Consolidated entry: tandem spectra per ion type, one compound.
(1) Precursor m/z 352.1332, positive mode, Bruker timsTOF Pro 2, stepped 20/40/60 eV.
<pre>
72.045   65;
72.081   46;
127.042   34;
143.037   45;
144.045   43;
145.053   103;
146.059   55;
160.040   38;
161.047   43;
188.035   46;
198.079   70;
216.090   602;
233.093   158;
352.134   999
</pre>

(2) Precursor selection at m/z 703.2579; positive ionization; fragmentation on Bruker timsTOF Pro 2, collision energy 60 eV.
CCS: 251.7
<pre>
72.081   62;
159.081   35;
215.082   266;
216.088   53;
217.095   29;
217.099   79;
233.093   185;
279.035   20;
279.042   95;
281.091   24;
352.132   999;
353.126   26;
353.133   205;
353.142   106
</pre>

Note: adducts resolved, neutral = 351.1259 from 352.1332 as [M+H]+, 351.1253 from 703.2579 as [2M+H]+.
formula: C16H21N3O4S
fragments: from the [2M+H]+ precursor, 352.132 C16H22N3O4S+; 217.099 C12H13N2O2+; 215.082 C12H11N2O2+; 72.081 C4H10N+
smiles: CCN(CC)S(=O)(=O)c1ccc2nc(O)cc(C(=O)N(C)C)c2c1
